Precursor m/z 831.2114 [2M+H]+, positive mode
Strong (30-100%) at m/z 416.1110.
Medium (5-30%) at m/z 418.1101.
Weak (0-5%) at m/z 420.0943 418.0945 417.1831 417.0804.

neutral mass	415.1024
formula	C20H21N3O3S2
rdbe	12
instrument	Bruker timsTOF Pro 2
collision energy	20 eV
ccs	277.7
